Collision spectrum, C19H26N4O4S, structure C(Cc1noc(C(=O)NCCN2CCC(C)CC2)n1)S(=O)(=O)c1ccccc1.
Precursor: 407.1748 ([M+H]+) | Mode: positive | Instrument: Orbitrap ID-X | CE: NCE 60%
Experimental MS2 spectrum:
55.0540;3, 56.0491;2, 58.0648;6, 69.0695;3, 77.0383;2, 84.0804;10, 95.0488;3, 98.0961;3, 99.0549;30, 100.1116;2, 112.1118;2, 126.1274;38, 141.0003;7, 166.0611;3, 169.1335;100
